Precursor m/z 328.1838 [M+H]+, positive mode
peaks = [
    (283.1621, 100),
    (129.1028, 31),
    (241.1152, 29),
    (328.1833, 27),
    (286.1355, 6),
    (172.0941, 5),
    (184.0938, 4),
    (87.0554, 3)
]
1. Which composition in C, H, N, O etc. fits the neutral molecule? C16H23F2N3O2
2. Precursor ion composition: C16H24F2N3O2+
3. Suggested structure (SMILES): CC(Cc1c(F)cccc1F)NC(=O)CN(CC(N)=O)C(C)C
4. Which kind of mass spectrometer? Bruker timsTOF Pro 2
5. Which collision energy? 20 eV
6. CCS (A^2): 175.3
